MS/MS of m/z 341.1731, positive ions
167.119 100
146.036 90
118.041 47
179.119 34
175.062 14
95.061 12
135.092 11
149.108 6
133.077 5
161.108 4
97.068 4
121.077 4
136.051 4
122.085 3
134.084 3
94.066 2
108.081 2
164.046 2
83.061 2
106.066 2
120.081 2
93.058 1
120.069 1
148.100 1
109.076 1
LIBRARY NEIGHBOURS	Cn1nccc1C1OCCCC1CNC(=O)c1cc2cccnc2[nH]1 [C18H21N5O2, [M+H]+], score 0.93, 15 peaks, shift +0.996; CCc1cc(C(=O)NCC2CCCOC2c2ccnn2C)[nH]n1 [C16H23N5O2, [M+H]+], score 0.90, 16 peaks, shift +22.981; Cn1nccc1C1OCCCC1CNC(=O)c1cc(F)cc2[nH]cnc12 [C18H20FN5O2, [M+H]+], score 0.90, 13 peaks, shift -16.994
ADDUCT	[M+H]+
FORMULA	C17H20N6O2
SMILES	Cn1nccc1C1OCCCC1CNC(=O)c1ccc2nc[nH]c2n1
INSTRUMENT	Bruker timsTOF Pro 2
COLLISION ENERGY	40 eV
CCS	183.3
